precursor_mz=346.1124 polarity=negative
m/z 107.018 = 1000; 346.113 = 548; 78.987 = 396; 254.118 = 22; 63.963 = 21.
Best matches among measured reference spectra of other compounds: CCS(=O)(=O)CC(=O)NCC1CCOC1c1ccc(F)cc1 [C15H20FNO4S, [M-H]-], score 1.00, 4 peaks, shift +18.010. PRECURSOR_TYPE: [M-H]-. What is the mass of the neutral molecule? 347.1191. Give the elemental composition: C18H21NO4S. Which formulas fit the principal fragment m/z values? 107.018 C3H7O2S-, 78.987 CH3O2S-. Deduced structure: CCS(=O)(=O)CC(=O)NC(C)c1ccc(Oc2ccccc2)cc1. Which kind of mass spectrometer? Bruker timsTOF Pro 2. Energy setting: 20 eV. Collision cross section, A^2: 190.1.
